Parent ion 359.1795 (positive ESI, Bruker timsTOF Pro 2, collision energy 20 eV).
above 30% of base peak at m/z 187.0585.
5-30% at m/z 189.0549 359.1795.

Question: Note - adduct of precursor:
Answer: [M+H]+
Question: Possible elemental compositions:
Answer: C13H26N8S2 (+0.1 ppm), C20H26N2O2S (+2.0 ppm), C12H22N8O5 (+2.5 ppm), C13H27FN2O8 (-8.2 ppm), C9H24ClFN10O2 (-9.5 ppm); 68 CHNOPSFCl formulas within 10 ppm
Question: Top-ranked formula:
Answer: C20H26N2O2S
Question: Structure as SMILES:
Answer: Cc1ccc(C(NC(=O)CN2CCOCC2(C)C)c2cccs2)cc1
